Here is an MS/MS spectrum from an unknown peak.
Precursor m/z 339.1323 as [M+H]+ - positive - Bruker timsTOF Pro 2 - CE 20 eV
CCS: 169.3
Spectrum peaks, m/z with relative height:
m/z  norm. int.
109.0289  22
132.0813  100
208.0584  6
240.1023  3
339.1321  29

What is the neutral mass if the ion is [M+H]+? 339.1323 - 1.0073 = 338.1250 Da.
Of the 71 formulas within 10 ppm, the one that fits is C17H17F3N2O2 (+2.4 ppm, RDBE 9).
Formulas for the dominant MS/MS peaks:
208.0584 C8H9F3NO2+, loss of C9H9N
132.0813 C9H10N+, loss of C8H8F3NO2
109.0289 C6H5O2+, loss of C11H13F3N2
This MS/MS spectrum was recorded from Cc1cc(C(=O)N(CC(F)(F)F)C2CCCc3cccnc32)co1, which has the formula C17H17F3N2O2.
